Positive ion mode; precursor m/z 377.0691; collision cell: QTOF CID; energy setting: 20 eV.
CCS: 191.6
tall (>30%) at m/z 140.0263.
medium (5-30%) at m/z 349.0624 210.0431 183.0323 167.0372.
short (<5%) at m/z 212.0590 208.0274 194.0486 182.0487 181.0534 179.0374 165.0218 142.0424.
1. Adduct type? [M+H]+
2. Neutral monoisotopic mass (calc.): 376.0606
3. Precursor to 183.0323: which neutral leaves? C8H7ClN4
4. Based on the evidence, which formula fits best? C16H14Cl2N6O
5. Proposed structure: CC(NC(=O)Cn1nnc(-c2ccc(Cl)cc2)n1)c1ccc(Cl)cn1
6. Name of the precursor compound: 2-[5-(4-chlorophenyl)-2H-1,2,3,4-tetrazol-2-yl]-N-[(1S)-1-(5-chloropyridin-2-yl)ethyl]acetamide
